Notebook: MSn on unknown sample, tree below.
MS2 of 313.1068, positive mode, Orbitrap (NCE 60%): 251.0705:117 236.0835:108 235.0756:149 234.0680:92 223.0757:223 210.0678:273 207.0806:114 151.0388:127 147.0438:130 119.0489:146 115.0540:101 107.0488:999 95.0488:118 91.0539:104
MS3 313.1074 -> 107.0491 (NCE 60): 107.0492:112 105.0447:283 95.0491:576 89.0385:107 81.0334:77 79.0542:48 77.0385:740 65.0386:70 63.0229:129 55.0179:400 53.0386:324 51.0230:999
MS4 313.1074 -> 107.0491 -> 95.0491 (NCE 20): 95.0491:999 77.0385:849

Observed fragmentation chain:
C18H17O5+ -(C11H10O4)-> C7H7O+ -(C)-> C6H7O+
adduct	[M+H]+
formula	C18H16O5
smiles	COc1ccc(C2=CC(=O)OC2Cc2ccc(O)cc2)c(O)c1
name	Puerol B
